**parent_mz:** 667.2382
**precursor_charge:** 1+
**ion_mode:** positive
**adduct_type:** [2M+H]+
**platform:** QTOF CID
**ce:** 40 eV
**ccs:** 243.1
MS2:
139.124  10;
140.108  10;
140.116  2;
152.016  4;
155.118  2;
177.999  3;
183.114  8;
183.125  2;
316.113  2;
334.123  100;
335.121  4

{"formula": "C16H19N3O3S", "fragments": "183.114 C9H15N2O2+, 140.108 C8H14NO+, 139.124 C8H15N2+", "smiles": "O=C(NCCN1CCCCCC1=O)c1cnc(-c2ccco2)s1"}
